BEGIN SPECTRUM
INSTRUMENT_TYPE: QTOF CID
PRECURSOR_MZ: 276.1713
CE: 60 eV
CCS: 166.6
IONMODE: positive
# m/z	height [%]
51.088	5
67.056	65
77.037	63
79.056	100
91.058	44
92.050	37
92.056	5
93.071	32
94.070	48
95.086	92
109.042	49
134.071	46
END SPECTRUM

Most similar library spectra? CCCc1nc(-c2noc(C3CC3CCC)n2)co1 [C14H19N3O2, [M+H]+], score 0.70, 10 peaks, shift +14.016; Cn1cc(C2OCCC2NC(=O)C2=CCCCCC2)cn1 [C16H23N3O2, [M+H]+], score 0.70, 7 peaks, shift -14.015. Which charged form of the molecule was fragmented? [M+H]+. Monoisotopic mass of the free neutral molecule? 275.1634. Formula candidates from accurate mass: C12H22FN3O3 (-1.8 ppm), C15H21N3O2 (+2.3 ppm), C14H26ClNO2 (-4.3 ppm), C10H21F4N3O (+7.1 ppm), C8H18FN9O (+8.0 ppm); 9 CHNOPSFCl formulas within 10 ppm. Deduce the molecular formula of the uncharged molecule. C15H21N3O2. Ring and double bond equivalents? 7. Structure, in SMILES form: O=C(NC(C1CC1)C1CC1)c1c[nH]nc1C1CCOC1.
